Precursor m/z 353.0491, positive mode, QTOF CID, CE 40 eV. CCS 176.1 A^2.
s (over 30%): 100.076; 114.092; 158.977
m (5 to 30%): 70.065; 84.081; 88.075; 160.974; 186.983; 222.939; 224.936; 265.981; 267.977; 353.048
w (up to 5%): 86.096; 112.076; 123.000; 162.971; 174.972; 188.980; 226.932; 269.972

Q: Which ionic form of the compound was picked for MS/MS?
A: [M+H]+
Q: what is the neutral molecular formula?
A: C13H18Cl2N2O3S
Q: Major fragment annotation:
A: 158.977 C7H5Cl2+; 114.092 C6H12NO+; 100.076 C5H10NO+
Q: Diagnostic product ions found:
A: 100.076 = methylene-morpholinium
Q: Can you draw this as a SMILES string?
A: Cc1cc(Cl)c(Cl)cc1S(=O)(=O)NCCN1CCOCC1
